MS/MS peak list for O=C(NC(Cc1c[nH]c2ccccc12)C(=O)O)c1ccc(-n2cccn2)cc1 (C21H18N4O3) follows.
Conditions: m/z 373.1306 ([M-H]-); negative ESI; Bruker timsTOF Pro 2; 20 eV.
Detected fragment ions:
s (30-100%): m/z 329.141	373.131
m (5-30%): m/z 186.067	200.083	244.073
w (0-5%): m/z 143.061	226.062
Ion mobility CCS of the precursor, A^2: 195.8
